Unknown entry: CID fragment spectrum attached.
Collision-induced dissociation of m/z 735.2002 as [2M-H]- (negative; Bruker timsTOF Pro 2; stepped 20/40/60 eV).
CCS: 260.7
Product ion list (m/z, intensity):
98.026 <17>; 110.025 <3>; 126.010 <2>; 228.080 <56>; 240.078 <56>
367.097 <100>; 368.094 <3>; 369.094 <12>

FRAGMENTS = 367.097 C19H16ClN4O2-, 240.078 C13H10N3O2-, 110.025 C5H4NO2-, 98.026 C4H4NO2-
FORMULA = C19H17ClN4O2
SMILES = O=C(NCc1nc2ccccc2[nH]1)C1CC(=O)N(c2ccc(Cl)cc2)C1
NAME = N-[(1H-1,3-benzodiazol-2-yl)methyl]-1-(4-chlorophenyl)-5-oxopyrrolidine-3-carboxamide
